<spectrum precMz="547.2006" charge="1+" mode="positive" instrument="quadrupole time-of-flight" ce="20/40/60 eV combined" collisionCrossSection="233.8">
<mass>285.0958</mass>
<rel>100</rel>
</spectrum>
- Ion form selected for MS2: [2M+Na]+
- Which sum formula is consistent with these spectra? C12H14N4O3
